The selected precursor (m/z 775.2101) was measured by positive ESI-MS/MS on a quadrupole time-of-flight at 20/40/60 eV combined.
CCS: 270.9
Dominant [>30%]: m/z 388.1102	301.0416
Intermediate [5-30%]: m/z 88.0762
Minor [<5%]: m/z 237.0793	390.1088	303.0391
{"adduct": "[2M+H]+", "formula": "C16H22ClN3O4S", "smiles": "C(=O)(c1ccc(NS(=O)(=O)N2CC(OC)C2)cc1Cl)N1CCCCC1"}
